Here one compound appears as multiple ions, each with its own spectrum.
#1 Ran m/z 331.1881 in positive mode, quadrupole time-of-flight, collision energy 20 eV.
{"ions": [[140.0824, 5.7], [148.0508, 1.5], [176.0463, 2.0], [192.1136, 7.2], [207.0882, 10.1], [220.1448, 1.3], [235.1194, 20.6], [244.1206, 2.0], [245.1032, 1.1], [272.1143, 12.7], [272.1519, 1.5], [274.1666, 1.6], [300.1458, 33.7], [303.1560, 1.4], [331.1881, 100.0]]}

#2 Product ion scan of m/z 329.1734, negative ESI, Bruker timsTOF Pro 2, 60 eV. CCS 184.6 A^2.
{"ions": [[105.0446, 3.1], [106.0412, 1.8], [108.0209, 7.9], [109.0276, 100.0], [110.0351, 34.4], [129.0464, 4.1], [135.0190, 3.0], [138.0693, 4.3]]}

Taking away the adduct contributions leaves 330.1808 from 331.1881 as [M+H]+, 330.1807 from 329.1734 as [M-H]-.
What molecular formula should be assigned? C16H22N6O2
List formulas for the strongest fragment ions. from the [M-H]- precursor, 110.0351 C4H4N3O-, 108.0209 C4H2N3O-, 105.0446 C6H5N2-
Structure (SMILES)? CCOc1cc(NC2CC(=O)N(C)C2c2cnn(C)c2C)ncn1
